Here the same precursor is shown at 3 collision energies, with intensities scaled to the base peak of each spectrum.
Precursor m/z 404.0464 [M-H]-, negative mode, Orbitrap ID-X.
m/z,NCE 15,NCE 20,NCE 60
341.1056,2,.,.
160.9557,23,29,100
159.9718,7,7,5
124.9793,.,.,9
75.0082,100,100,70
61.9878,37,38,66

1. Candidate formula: C20H17Cl2NO4
2. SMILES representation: O=C(COc1ccc(Cl)cc1Cl)NCC(O)c1ccc(-c2ccco2)cc1
3. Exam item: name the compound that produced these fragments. 2-(2,4-dichlorophenoxy)-N-{2-[4-(furan-2-yl)phenyl]-2-hydroxyethyl}acetamide
